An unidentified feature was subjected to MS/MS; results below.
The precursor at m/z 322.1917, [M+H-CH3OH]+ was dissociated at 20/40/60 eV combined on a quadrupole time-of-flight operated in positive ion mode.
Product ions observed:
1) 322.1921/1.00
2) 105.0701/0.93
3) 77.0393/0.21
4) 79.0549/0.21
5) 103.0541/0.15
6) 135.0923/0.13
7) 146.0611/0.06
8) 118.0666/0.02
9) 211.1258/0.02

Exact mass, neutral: 353.2103
What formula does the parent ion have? C20H24N3O+
Write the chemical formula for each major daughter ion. 105.0701 C8H9+; 79.0549 C6H7+; 77.0393 C6H5+
Q: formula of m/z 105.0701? C8H9+
How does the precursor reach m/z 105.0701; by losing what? C12H15N3O
Anything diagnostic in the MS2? 77.0393 = phenyl
Formula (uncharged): C21H27N3O2
Rings/DBs: 10
Which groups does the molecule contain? lactam, methoxy, secondary amine, benzene ring, pyridine
Can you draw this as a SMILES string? c1c(CNCC2CC(=O)N(CC)C2c2cccnc2)cccc1COC
